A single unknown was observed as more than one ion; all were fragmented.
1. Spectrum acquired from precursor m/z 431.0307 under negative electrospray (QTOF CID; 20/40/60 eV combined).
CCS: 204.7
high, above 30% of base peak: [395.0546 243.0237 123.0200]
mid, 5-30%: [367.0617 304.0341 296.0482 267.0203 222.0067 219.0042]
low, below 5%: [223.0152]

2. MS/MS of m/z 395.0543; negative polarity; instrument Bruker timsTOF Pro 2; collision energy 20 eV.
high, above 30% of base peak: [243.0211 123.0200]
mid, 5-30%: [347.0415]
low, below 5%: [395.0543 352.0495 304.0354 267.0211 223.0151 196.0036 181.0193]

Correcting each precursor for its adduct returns 396.0613 from 431.0307 as [M+Cl]-; 396.0616 from 395.0543 as [M-H]-.
1. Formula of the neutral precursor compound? C15H11F3N6O2S
2. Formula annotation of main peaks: from the [M+Cl]- precursor, 395.0546 C15H10F3N6O2S-, 367.0617 C14H10F3N6OS-, 123.0200 C5H3N2O2-
3. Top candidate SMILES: Cc1sc(NC(=O)c2cn(CC(N)=O)nn2)nc1-c1c(F)cc(F)cc1F
